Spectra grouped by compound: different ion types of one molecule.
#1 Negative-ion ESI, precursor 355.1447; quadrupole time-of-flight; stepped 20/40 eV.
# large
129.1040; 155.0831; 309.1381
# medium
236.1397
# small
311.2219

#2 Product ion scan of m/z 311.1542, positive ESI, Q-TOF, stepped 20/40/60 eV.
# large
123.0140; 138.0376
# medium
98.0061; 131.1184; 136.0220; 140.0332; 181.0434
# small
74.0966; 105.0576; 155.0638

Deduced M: 310.1465 from 355.1447 as [M+HCOO]-, 310.1469 from 311.1542 as [M+H]+.
1. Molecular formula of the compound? C14H22N4O2S
2. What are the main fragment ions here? from the [M+HCOO]- precursor, 309.1381 C14H21N4O2S-, 155.0831 C7H11N2O2-, 129.1040 C6H13N2O-
3. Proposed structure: CC(C)CNC(=O)CNC(=O)NC(c1nccs1)C1CC1
